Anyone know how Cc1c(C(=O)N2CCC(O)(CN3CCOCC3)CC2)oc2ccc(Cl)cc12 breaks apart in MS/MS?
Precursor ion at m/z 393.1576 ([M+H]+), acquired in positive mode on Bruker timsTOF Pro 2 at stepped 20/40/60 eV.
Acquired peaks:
High (above 30% of base peak):
193.0058 [C10H6ClO2+]	393.1584 [C20H26ClN2O4+]
Mid (5-30%):
137.0159 [C8H6Cl+]	288.0792 [C16H15ClNO2+]	375.1480 [C20H24ClN2O3+]
Low (below 5%):
96.0814 [C6H10N+]	101.0391 [C8H5+]	102.0467 [C8H6+]	152.1075 [C9H14NO+]	165.0107 [C9H6ClO+]	183.1495 [C10H19N2O+]	290.0944 [C16H17ClNO2+]
